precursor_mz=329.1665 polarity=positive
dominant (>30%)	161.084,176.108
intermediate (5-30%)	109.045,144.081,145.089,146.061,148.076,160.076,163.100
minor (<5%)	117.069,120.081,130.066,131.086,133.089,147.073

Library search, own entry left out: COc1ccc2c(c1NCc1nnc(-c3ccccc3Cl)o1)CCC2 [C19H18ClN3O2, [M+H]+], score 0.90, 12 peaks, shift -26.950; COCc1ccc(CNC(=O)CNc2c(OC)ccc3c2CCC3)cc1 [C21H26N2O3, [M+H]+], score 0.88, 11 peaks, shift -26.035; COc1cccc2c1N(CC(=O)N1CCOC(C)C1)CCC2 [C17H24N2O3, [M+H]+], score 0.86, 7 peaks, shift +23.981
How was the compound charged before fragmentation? [M+H]+
Mass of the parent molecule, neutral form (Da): 328.1587
Which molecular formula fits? C19H21FN2O2
Rings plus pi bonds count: 10
Structural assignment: COc1ccc2c(c1NCC(=O)NCc1ccc(F)cc1)CCC2
Which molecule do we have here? N-[(4-fluorophenyl)methyl]-2-[(5-methoxy-2,3-dihydro-1H-inden-4-yl)amino]acetamide
Which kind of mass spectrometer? Bruker timsTOF Pro 2
Energy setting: 40 eV
CCS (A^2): 182.9
